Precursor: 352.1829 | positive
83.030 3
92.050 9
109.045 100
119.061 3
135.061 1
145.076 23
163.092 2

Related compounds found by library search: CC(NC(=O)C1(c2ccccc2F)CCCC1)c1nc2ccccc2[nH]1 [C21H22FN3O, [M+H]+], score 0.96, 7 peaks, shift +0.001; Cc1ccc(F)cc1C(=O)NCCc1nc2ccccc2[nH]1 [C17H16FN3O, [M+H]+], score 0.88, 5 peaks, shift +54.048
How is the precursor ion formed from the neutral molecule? [M+H]+
Neutral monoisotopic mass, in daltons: 351.1747
Assigned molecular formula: C21H22FN3O
Main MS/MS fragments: 145.076 C9H9N2+, 109.045 C7H6F+, 92.050 C6H6N+
Class-specific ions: 109.045 = fluorobenzyl
2D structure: CC(NC(=O)C1(c2ccc(F)cc2)CCCC1)c1nc2ccccc2[nH]1
Substance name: N-[(1S)-1-(1H-1,3-benzodiazol-2-yl)ethyl]-1-(4-fluorophenyl)cyclopentane-1-carboxamide
Instrument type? Bruker timsTOF Pro 2
Which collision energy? 60 eV
Collision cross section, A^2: 185.8
